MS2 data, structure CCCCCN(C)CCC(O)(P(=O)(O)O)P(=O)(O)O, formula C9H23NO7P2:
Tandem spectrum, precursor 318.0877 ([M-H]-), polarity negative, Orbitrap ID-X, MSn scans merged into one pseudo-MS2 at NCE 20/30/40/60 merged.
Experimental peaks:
Intense (above 30% of base peak) | 62.9638 [O2P-],134.9849 [C3H4O4P-],236.1050 [C9H19NO4P-]
Moderate (5-30%) | 78.9588 [O3P-],80.9744 [H2O3P-],168.9456 [C2H3O5P2-],282.0657 [C9H18NO5P2-],300.0762 [C9H20NO6P2-],318.0868 [C9H22NO7P2-]
Faint (below 5%) | 186.9560 [C2H5O6P2-]
